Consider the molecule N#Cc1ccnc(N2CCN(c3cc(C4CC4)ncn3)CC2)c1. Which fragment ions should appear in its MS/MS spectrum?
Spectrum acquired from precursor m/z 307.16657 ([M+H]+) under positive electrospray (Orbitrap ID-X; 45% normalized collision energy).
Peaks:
[121.03936, 2%] [135.09119, 6%] [146.07071, 7%] [162.10199, 35%] [172.08643, 100%] [173.08165, 2%] [307.16632, 17%]
